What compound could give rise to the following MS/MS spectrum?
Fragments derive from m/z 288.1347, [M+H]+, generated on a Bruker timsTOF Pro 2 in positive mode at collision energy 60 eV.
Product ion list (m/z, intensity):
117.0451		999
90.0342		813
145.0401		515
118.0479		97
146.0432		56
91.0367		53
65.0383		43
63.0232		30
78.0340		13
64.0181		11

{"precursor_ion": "C15H18N3O3+", "fragments": "145.0401 C8H5N2O+; 117.0451 C7H5N2+; 90.0342 C6H4N+", "formula": "C15H17N3O3", "smiles": "CC(CN(C(=O)c1cn2ccccc2n1)C1CC1)C(=O)O", "name": "3-(N-cyclopropyl-1-{imidazo[1,2-a]pyridin-2-yl}formamido)-2-methylpropanoic acid"}
